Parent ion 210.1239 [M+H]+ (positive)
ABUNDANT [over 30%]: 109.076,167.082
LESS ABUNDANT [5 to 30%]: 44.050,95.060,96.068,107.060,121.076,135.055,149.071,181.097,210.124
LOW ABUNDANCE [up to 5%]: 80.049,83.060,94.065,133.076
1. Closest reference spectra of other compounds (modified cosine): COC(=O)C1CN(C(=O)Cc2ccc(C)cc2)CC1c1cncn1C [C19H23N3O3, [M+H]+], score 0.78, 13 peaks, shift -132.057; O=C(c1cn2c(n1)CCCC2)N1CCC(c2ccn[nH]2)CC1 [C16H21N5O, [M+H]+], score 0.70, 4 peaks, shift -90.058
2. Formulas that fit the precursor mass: C10H15N3O2 (+0.9 ppm), C7H16FN3O3 (-4.5 ppm)
3. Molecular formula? C10H15N3O2
4. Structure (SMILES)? COC(=O)C1CNCC1c1cncn1C
5. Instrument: Orbitrap ID-X
6. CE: 45% (normalized)
